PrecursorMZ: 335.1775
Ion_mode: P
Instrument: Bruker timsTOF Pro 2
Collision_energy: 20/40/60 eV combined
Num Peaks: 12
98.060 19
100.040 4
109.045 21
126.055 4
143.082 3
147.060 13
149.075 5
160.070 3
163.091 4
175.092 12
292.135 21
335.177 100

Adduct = [M+H]+
Neutral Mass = 334.1693
Precursor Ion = C18H24FN2O3+
Fragments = 292.135 C16H19FNO3+, 175.092 C12H12F+, 147.060 C10H8F+, 109.045 C7H6F+, 98.060 C5H8NO+
Diagnostic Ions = 109.045 = fluorobenzyl
Formula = C18H23FN2O3
Rdbe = 8
Groups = amide, lactam, benzene ring, aryl fluoride
Smiles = N1(C)CC(C(=O)NCC2(c3cccc(F)c3)CCOCC2)CC1=O
Name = N-{[4-(3-fluorophenyl)oxan-4-yl]methyl}-1-methyl-5-oxopyrrolidine-3-carboxamide
